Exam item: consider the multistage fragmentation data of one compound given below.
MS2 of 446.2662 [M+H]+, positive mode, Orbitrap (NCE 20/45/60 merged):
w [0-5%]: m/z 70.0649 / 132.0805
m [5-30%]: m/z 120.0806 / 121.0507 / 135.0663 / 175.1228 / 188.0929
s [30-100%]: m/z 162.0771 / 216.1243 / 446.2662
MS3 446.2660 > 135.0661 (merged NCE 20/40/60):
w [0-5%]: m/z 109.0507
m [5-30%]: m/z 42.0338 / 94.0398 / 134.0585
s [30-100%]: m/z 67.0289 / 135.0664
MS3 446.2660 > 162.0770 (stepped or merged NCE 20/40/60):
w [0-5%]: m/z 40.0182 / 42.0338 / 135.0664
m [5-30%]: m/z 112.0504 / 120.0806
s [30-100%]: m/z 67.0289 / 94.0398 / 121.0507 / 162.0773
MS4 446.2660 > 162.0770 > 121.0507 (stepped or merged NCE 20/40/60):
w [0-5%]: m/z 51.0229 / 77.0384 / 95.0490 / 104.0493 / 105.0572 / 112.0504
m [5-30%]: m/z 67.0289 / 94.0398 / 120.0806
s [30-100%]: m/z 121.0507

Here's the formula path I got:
C25H32N7O+ -(C19H25N3O)-> C6H7N4+
C25H32N7O+ -(C18H24N2O)-> C7H8N5+ -(C2H3N)-> C5H5N4+
Q: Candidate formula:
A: C25H31N7O
Q: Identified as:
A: 1-{4-[(1-{3-methyl-[1,2,4]triazolo[4,3-b]pyridazin-6-yl}piperidin-4-yl)oxy]but-2-yn-1-yl}-4-phenylpiperazine
Q: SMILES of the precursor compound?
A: Cc1nnc2ccc(N3CCC(OCC#CCN4CCN(c5ccccc5)CC4)CC3)nn12
